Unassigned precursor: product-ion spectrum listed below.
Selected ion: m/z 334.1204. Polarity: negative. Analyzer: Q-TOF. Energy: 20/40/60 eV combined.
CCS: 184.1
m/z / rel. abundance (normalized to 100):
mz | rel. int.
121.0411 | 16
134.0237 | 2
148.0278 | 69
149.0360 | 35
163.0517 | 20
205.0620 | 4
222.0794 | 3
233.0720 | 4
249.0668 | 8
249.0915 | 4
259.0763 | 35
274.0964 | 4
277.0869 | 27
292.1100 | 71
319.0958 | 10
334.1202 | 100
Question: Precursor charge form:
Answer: [M-H]-
Question: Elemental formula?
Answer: C19H17N3O3
Question: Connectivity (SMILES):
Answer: COc1ccc(NC(C)=O)c(NC(=O)c2nccc3ccccc23)c1
